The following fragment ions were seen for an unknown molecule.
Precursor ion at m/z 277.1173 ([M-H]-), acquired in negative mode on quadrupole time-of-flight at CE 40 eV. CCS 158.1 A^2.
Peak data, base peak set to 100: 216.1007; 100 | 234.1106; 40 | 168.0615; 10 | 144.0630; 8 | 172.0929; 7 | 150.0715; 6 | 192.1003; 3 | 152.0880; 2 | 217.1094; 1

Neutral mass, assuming [M-H]-: 277.1173 + 1.0073 = 278.1246 Da.
Only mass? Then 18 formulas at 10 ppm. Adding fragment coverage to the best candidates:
C12H17F3N2O2 +1.3 ppm, 100%
C10H14N8O2 +2.2 ppm, 86%
C12H20F2N2OS -6.7 ppm, 99%
C9H18N4O6 +7.0 ppm, 87%
Equal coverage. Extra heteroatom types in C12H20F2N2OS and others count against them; C12H17F3N2O2 stands (+1.3 ppm, RDBE 4).
Identify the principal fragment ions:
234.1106 C11H15F3NO-, loss of isocyanic acid (CHNO)
216.1007 C11H13F3N-, loss of CH3NO2
172.0929 C9H12F2N-, loss of C3H4FNO2
150.0715 C9H9FN-, loss of C3H7F2NO2
144.0630 C7H8F2N-, loss of C5H8FNO2
So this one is N'-[4-(trifluoromethyl)bicyclo[2.2.2]octan-1-yl]propanediamide, C12H17F3N2O2, with SMILES NC(=O)CC(=O)NC12CCC(C(F)(F)F)(CC1)CC2.
